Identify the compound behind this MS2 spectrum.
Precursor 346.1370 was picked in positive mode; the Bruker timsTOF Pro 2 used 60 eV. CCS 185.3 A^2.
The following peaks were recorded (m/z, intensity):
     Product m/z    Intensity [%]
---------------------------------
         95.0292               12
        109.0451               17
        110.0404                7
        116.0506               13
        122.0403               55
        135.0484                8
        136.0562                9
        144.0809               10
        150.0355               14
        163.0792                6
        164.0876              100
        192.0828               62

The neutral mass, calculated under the [M+H]+ assumption, is 346.1370 - 1.0073 = 345.1297 Da.
Elemental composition C18H17F2N3O2 (+2.4 ppm, RDBE 11), picked from 65 formulas within 10 ppm.
Given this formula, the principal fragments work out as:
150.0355 C8H5FNO+, loss of C10H13FN2O
144.0809 C10H10N+, loss of C8H8F2N2O2
136.0562 C8H7FN+, loss of C10H11FN2O2
135.0484 C8H6FN+, loss of C10H12FN2O2
122.0403 C7H5FN+, loss of C11H13FN2O2
109.0451 C7H6F+, loss of C11H12FN3O2; fluorobenzyl
95.0292 C6H4F+, loss of C12H14FN3O2
Bond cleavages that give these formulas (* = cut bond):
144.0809 *c1ccc(N2CCCC2)c(*)c1
Solution: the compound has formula C18H17F2N3O2 and SMILES NC(=O)c1ccc(NC(=O)c2ccc(N3CCCC3)c(F)c2)cc1F.
